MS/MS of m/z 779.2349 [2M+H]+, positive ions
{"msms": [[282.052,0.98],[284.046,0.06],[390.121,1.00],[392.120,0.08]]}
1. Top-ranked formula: C15H18F3N5O2S
2. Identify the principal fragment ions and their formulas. 390.121 C15H19F3N5O2S+
3. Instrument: Bruker timsTOF Pro 2
4. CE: 20 eV
5. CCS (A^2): 265.3
